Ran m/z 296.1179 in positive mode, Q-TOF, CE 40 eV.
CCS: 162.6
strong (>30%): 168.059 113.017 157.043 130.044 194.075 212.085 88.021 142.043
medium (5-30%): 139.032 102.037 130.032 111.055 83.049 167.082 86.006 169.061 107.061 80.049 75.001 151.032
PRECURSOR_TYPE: [M+H]+
Deduce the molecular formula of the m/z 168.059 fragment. C7H10N3S+
Proposed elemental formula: C12H17N5O2S
Anyone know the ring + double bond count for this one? 7
Can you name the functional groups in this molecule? aniline nitrogen
Compound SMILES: CCc1nsc(NCC2CCC(c3nc(C)no3)O2)n1
